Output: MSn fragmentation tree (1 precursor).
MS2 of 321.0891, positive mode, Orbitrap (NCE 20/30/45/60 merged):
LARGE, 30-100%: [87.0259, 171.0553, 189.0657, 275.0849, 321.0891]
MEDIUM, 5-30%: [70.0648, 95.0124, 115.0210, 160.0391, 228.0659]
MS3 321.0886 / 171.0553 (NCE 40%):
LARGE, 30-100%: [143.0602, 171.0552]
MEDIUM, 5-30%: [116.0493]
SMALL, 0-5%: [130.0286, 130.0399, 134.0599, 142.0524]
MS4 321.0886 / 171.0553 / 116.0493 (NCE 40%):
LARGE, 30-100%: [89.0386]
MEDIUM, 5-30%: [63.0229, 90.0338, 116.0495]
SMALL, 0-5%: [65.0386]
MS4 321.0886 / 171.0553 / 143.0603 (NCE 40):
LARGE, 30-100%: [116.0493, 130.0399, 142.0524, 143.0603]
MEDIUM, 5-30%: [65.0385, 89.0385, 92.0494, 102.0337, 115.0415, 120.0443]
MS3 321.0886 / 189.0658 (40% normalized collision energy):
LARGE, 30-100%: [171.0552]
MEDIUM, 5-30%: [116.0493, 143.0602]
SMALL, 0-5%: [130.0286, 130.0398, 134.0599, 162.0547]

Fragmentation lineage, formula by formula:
C15H17N2O4S+, minus C5H10O3S gives C10H7N2O+, minus C2HNO gives C8H6N+
C15H17N2O4S+, minus C5H10O3S gives C10H7N2O+, minus CO gives C9H7N2+
C15H17N2O4S+, minus C5H8O2S gives C10H9N2O2+
1. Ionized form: [M+H]+
2. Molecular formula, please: C15H16N2O4S
3. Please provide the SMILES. CC1(C)SC(CN2C(=O)c3ccccc3C2=O)NC1C(=O)O
